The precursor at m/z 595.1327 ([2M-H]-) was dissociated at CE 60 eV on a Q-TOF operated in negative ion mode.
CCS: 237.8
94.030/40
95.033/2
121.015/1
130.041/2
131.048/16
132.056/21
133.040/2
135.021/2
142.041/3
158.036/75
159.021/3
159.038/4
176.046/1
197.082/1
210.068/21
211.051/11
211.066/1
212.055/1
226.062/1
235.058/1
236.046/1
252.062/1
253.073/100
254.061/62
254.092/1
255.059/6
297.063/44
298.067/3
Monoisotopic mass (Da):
298.0702
Assigned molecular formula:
C14H10N4O4
Rings/DBs:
12
Give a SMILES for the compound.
O=C(Nc1ccc(-c2noc(=O)[nH]2)cc1)c1ccc(O)nc1
